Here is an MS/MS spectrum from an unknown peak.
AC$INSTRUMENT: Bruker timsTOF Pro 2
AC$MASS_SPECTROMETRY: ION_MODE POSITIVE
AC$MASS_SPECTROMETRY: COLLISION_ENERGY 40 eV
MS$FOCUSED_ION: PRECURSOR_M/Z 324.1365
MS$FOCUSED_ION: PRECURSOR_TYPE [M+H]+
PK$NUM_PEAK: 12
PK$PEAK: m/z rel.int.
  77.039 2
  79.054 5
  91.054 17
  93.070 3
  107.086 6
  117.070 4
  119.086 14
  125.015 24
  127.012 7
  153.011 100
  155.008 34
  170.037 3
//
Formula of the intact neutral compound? C17H22ClNO3
Molecular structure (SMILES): Cc1cc(Cl)ccc1C(=O)NCC12CCC(CO)(CC1)OC2
